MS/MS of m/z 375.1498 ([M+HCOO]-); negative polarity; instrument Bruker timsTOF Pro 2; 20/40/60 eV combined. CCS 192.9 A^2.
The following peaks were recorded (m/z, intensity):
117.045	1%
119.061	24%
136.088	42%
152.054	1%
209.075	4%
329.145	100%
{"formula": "C17H22N4OS", "smiles": "CSc1ccccc1C(C)NC(=O)NC1CCCc2cn[nH]c21"}
